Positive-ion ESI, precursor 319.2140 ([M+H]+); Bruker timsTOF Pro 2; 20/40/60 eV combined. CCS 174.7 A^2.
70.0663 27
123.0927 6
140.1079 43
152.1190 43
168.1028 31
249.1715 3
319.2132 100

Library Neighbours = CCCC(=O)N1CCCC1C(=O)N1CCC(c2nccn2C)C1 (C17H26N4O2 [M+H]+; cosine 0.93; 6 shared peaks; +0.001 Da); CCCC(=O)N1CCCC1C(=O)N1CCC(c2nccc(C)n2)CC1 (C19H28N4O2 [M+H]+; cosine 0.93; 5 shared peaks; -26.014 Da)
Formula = C17H26N4O2
Fragments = 168.1028 C9H14NO2+; 152.1190 C8H14N3+; 140.1079 C8H14NO+; 123.0927 C7H11N2+; 70.0663 C4H8N+
Smiles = O=C(C1CCCN1C(=O)CCC)N1CCCC(c2ncc[nH]2)C1
